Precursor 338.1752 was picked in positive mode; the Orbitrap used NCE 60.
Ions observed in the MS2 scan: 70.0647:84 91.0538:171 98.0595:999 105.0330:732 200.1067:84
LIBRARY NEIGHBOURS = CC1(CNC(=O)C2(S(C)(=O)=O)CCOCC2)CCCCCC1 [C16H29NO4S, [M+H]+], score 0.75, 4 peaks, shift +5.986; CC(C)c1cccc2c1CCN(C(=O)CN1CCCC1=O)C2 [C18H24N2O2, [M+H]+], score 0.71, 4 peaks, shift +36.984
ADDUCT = [M+H]+
CANDIDATE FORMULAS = C21H23NO3 (+0.4 ppm), C14H29ClN3O2P (-2.0 ppm), C15H29Cl2N3O (-2.5 ppm), C16H24ClN5O (+2.9 ppm), C15H24N5O2P (+3.4 ppm); 19 CHNOPSFCl formulas within 5 ppm
FORMULA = C21H23NO3
GROUPS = ketone; alcohol; tertiary amine; benzene ring; pyrrolidine
SMILES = CN1C(CC(=O)c2ccccc2)CC(O)C1CC(=O)c1ccccc1
